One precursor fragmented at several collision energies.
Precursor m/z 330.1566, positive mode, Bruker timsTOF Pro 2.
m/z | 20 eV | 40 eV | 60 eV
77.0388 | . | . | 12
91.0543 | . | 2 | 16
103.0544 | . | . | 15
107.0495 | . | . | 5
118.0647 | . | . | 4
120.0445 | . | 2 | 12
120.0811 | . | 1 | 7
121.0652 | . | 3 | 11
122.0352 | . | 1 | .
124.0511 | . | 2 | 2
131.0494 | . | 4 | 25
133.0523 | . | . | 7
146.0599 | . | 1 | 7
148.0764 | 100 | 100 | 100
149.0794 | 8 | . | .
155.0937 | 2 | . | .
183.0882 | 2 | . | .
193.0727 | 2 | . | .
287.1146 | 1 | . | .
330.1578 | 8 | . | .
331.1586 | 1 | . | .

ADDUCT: [M+H]+
FRAGMENTS: 148.0764 C9H10NO+; 131.0494 C9H7O+; 121.0652 C8H9O+; 120.0445 C7H6NO+; 103.0544 C8H7+; 91.0543 C7H7+; 77.0388 C6H5+
FORMULA: C16H19N5O3
SMILES: CNC(=O)Cn1cc(NC(=O)C2NCCOc3ccccc32)cn1
